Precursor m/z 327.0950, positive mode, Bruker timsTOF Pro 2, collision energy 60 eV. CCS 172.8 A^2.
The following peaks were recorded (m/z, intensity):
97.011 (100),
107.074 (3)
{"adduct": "[M+H]+", "formula": "C13H18N4O2S2", "precursor_ion": "C13H19N4O2S2+", "fragments": "97.011 C5H5S+", "smiles": "COCCn1cnnc1SCC(=O)N(C)Cc1cccs1"}
